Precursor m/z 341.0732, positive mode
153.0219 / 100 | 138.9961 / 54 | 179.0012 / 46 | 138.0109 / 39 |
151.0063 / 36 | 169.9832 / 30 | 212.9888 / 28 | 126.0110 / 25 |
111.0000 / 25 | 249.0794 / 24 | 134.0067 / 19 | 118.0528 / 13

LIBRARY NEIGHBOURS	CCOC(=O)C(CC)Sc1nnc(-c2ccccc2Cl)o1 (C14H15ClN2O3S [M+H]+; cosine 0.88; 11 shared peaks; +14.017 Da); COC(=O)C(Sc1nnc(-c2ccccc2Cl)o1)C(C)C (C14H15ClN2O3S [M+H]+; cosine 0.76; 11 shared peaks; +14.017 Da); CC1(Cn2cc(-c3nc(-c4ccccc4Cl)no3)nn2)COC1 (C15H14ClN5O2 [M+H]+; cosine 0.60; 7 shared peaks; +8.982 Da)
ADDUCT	[M+H]+
NEUTRAL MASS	340.0648
FORMULA	C15H17ClN2O3S
PRECURSOR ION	C15H18ClN2O3S+
GROUPS	ester, methoxy, thioether, benzene ring, aryl chloride
SMILES	o1c(SC(CCCC)C(=O)OC)nnc1-c1ccccc1Cl
INSTRUMENT	Bruker timsTOF Pro 2
COLLISION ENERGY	40 eV
CCS	177.9
